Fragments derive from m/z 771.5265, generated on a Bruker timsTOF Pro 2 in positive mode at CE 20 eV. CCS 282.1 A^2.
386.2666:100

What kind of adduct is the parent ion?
[2M+H]+
Which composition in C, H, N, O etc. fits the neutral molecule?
C20H31N7O
